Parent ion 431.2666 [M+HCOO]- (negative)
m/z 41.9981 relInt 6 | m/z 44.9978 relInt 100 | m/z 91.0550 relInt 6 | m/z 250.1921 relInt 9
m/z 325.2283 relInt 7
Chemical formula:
C22H34N4O2
Anything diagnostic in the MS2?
41.9981 = cyanate
Inferred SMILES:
CC1CCN(C2CCC(NC(=O)C(Cc3ccccc3)NC(N)=O)CC2)CC1
Which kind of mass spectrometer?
Orbitrap ID-X
Collision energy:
NCE 60%
